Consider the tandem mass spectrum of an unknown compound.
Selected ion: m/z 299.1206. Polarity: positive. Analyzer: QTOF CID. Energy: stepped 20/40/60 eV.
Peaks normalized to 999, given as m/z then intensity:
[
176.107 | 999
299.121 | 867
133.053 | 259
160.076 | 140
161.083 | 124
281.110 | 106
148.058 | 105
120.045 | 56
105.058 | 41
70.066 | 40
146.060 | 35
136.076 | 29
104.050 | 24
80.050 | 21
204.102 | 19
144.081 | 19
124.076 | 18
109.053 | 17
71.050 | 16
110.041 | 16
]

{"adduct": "[M+H]+", "neutral_mass": "298.1129", "precursor_ion": "C14H17F2N2O3+", "fragments": "281.110 C14H15F2N2O2+, 176.107 C11H14NO+, 161.083 C10H11NO+, 160.076 C10H10NO+, 133.053 C8H7NO+", "neutral_losses": "H2O (water) to 281.110", "formula": "C14H16F2N2O3", "rdbe": "7", "groups": "amide, lactam, methoxy, benzene ring", "smiles": "COc1ccccc1N1CCCC(NC(=O)C(F)F)C1=O"}
